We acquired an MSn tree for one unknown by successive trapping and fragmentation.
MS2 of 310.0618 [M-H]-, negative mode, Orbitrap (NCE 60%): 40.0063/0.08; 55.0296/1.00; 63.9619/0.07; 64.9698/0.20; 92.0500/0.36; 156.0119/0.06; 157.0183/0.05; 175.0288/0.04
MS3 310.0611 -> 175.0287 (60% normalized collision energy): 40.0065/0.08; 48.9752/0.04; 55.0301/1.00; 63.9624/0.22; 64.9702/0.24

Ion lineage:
C11H12N5O4S- -(C7H5NO2)-> C4H7N4O2S-
Formula: C11H13N5O4S
Smiles: Cc1ncc(S(=O)(=O)NCc2nncn2C)cc1C(=O)O
